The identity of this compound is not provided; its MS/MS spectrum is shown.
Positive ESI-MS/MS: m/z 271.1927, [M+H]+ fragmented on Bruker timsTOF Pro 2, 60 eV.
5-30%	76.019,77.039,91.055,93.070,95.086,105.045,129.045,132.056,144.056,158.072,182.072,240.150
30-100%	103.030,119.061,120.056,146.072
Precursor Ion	C16H23N4+
Formula	C16H22N4
Smiles	CN1CCN(c2ccc(C#N)cn2)CC12CCCCC2
